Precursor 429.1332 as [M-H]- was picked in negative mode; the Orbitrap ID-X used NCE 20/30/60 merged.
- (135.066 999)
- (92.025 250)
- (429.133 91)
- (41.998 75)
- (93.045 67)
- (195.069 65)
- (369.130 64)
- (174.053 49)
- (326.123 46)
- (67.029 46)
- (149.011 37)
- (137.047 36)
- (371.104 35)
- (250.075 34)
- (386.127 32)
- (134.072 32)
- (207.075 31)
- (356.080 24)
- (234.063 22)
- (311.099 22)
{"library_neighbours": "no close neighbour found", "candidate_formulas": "C20H23N4O5P (-0.3 ppm), C11H27Cl2F3N8S (-0.9 ppm), C13H25Cl2FN8O3 (-1.4 ppm), C19H22N6O4S (-4.3 ppm), C27H26OS2 (-4.7 ppm); 113 CHNOPSFCl formulas within 5 ppm", "formula": "C19H22N6O4S", "diagnostic_ions": "41.998 = cyanate", "name": "N-(3,4-DIMETHOXYPHENYL)-2-[3-OXO-7-(THIOMORPHOLIN-4-YL)-2H,3H-[1,2,4]TRIAZOLO[4,3-A]PYRIMIDIN-2-YL]ACETAMIDE", "smiles": "COc1ccc(NC(=O)Cn2nc3nc(N4CCSCC4)ccn3c2=O)cc1OC"}
